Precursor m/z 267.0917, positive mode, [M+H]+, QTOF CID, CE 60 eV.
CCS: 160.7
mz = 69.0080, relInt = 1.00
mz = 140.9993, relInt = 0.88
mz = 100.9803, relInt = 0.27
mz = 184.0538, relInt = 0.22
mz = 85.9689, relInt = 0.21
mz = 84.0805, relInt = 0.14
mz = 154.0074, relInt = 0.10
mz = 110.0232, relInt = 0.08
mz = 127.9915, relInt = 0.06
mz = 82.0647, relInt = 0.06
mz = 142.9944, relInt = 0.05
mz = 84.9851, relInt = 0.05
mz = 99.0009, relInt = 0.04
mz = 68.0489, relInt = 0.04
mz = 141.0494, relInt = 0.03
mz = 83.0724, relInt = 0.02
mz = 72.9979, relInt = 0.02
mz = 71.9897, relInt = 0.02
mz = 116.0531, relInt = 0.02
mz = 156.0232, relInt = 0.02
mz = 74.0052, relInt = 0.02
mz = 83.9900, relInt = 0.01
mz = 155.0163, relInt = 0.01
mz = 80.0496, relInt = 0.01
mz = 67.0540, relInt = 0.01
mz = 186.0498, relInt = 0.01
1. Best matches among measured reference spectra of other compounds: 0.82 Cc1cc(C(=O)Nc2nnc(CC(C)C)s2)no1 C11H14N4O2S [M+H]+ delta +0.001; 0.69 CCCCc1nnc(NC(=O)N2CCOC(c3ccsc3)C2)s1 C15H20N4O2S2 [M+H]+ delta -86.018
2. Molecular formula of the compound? C11H14N4O2S
3. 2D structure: CCCCc1nnc(NC(=O)c2cc(C)on2)s1
